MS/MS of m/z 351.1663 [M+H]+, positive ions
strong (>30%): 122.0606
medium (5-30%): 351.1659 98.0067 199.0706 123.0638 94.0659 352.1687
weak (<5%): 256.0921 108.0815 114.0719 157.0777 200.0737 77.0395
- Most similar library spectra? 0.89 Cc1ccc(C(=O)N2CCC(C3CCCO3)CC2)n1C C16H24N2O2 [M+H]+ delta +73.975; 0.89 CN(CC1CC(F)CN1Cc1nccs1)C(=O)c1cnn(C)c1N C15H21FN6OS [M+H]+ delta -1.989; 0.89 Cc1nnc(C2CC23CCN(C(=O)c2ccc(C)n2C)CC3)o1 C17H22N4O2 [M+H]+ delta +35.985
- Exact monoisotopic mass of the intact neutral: 350.1577
- Which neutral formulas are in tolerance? C15H26O9 (+3.8 ppm), C17H23FN4OS (+3.9 ppm), C14H27FN4OS2 (-5.7 ppm), C12H23F5N4S (+7.6 ppm); 56 CHNOPSFCl formulas within 10 ppm
- Molecular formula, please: C17H23FN4OS
- Which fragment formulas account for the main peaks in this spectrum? 256.0921 C11H15FN3OS+, 199.0706 C9H12FN2S+, 122.0606 C7H8NO+
- Putative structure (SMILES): Cc1ccc(C(=O)N(C)CC2CC(F)CN2Cc2nccs2)n1C
- Which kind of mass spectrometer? Bruker timsTOF Pro 2
- CE: 20/40/60 eV combined
- CCS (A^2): 179.3
